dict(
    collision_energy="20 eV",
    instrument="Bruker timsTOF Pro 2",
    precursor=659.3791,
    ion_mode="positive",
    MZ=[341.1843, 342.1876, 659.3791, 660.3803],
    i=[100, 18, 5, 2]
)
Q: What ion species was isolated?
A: [2M+Na]+
Q: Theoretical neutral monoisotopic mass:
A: 318.1943
Q: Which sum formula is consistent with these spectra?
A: C18H26N2O3
Q: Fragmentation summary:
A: 341.1843 C18H26N2NaO3+
Q: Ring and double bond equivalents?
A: 7
